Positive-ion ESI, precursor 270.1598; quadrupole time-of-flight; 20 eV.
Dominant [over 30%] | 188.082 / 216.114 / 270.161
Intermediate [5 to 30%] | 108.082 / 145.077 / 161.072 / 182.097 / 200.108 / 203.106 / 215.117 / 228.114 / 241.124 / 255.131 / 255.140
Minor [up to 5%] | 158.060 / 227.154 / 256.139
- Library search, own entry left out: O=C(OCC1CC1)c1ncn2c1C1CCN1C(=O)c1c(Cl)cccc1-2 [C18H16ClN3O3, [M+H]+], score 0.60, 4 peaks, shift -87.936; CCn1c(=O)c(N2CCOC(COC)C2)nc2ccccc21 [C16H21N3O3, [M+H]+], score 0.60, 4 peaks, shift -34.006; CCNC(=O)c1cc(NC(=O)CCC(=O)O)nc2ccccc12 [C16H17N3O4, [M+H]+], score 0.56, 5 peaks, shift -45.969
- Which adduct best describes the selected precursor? [M+H-CH3OH]+
- Formulas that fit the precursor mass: C17H23N3O2 (-1.0 ppm), C14H27ClF3N (+1.1 ppm), C9H25ClFN7O (-1.9 ppm), C15H28NO3P (-6.4 ppm), C9H24FN5O5 (+8.6 ppm); 16 CHNOPSFCl formulas within 10 ppm
- Proposed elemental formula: C17H23N3O2
- Proposed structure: CCc1noc(-c2ccc(C)c(NC(COC)C3CC3)c2)n1
- Name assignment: N-(1-cyclopropyl-2-methoxyethyl)-5-(3-ethyl-1,2,4-oxadiazol-5-yl)-2-methylaniline
